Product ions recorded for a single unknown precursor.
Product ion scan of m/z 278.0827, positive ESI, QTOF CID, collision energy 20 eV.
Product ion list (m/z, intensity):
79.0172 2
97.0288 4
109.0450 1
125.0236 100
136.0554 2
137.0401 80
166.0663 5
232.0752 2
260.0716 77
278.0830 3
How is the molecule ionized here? [M+H]+. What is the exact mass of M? 277.0750. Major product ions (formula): 260.0716 C14H11FNO3+; 137.0401 C8H6FO+; 125.0236 C6H5O3+. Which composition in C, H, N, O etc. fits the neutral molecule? C14H12FNO4. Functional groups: carboxylic acid; amide; benzene ring; furan; aryl fluoride. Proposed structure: Cc1cc(F)cc(C(=O)NCc2ccc(C(=O)O)o2)c1.
